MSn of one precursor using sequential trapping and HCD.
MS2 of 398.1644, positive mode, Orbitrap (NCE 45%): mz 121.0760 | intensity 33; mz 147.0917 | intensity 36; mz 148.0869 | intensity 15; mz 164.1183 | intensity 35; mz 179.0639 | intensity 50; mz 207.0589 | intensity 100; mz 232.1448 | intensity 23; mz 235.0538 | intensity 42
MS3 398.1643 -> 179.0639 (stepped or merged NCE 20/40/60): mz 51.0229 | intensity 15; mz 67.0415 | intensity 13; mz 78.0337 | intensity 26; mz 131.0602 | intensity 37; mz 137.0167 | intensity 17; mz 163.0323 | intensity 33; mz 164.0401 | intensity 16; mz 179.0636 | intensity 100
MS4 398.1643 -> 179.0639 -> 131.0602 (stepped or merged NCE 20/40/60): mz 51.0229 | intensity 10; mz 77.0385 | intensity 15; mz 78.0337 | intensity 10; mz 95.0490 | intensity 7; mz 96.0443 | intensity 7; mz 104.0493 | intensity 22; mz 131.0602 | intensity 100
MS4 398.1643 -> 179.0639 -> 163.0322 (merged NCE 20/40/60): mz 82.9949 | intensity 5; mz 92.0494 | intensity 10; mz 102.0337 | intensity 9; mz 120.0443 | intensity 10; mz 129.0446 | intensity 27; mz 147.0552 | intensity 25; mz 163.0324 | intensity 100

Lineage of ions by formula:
C20H24N5O2S+ -(C11H13N3O2)-> C9H11N2S+ -(CH4S)-> C8H7N2+
C20H24N5O2S+ -(C11H13N3O2)-> C9H11N2S+ -(CH4)-> C8H7N2S+
Question: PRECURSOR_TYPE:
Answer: [M+H]+
Question: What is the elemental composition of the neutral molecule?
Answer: C20H23N5O2S
Question: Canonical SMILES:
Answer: C(CCN1C(=O)CSc2ncccc21)C(=O)N1CCN(c2ccccn2)CC1
Question: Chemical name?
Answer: 1-{4-OXO-4-[4-(PYRIDIN-2-YL)PIPERAZIN-1-YL]BUTYL}-1H,2H,3H-PYRIDO[2,3-B][1,4]THIAZIN-2-ONE
